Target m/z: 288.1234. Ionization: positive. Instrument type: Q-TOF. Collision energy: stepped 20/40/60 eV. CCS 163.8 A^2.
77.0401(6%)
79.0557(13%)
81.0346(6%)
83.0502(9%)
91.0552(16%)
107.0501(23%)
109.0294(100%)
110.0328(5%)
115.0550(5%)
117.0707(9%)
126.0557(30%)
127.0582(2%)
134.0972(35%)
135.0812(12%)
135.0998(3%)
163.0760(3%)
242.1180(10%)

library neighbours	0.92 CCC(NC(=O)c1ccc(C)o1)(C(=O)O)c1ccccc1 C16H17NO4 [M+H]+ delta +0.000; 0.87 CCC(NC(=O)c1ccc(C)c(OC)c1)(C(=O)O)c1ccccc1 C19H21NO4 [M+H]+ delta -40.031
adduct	[M+H]+
formula	C16H17NO4
precursor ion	C16H18NO4+
fragments	242.1180 C15H16NO2+; 135.0812 C9H11O+; 134.0972 C9H12N+; 126.0557 C6H8NO2+; 109.0294 C6H5O2+; 107.0501 C7H7O+; 91.0552 C7H7+; 79.0557 C6H7+
neutral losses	CH2O2 (formic acid (or H2O + CO)) to 242.1180
diagnostic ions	77.0401 = phenyl
rdbe	9
groups	carboxylic acid; amide; benzene ring; furan
name	2-[(5-methylfuran-3-yl)formamido]-2-phenylbutanoic acid
smiles	CCC(NC(=O)c1coc(C)c1)(C(=O)O)c1ccccc1
